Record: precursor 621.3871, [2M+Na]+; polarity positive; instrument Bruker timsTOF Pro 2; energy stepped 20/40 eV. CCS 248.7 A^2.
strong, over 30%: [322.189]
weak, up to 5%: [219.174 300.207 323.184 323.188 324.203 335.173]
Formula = C18H25N3O
Rdbe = 8
Smiles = CCN(CC(=O)NC1CCCC1)C(C)c1ccc(C#N)cc1
